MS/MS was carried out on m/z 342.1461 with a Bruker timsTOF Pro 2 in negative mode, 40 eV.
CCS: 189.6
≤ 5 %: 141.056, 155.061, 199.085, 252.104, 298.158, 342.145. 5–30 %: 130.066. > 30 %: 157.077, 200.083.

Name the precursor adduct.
[M-H]-
What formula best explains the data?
C18H21N3O4
Tentative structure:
Cc1cc(C(=O)NC2(CC(=O)O)CCCOC2)ccc1-n1cccn1
Annotated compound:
2-{3-[3-methyl-4-(1H-pyrazol-1-yl)benzamido]oxan-3-yl}acetic acid
